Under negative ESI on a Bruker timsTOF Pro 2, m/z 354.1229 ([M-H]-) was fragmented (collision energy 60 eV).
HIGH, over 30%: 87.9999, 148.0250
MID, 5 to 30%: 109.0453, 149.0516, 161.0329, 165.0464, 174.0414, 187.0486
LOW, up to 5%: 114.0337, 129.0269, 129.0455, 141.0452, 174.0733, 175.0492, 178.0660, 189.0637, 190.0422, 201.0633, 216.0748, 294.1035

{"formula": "C17H17F4N3O", "groups": "amide; benzene ring; piperidine; imidazole; trifluoromethyl; aryl fluoride", "smiles": "Cc1cc(C(=O)N2CCCC(c3ncc(C(F)(F)F)[nH]3)C2)ccc1F", "name": "1-(4-fluoro-3-methylbenzoyl)-3-[5-(trifluoromethyl)-1H-imidazol-2-yl]piperidine"}
